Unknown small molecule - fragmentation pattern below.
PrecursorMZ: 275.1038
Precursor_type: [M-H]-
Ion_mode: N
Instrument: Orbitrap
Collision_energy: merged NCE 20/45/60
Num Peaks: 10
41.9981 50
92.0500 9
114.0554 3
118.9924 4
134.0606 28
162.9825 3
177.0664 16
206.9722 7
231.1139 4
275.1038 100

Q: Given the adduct [M-H]-, what is the neutral mass? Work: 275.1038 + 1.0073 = 276.1111 Da.
Q: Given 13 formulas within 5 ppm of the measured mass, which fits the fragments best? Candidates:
C14H16N2O4 +0.3 ppm, 89%
C11H17FN2O5 -3.9 ppm, 76%
C8H17N6O3P +4.0 ppm, 89%
Equal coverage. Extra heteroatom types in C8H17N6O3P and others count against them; C14H16N2O4 stands (+0.3 ppm, RDBE 8).
The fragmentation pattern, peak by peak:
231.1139 C13H15N2O2-, loss of carbon dioxide (CO2)
177.0664 C9H9N2O2-, loss of C5H6O2
134.0606 C8H8NO-, loss of C6H7NO3
92.0500 C6H6N-, loss of C8H9NO4
41.9981 CNO-, loss of C13H15NO3; cyanate
Observed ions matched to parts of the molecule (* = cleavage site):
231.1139 *C1(CNC(=O)c2ccc(NC(C)=O)cc2)CC1
177.0664 *NC(=O)c1ccc(NC(C)=O)cc1
134.0606 *c1ccc(NC(C)=O)cc1
92.0500 *Nc1ccc(*)cc1
Spectrum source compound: CC(=O)Nc1ccc(C(=O)NCC2(C(=O)O)CC2)cc1, C14H16N2O4.
Other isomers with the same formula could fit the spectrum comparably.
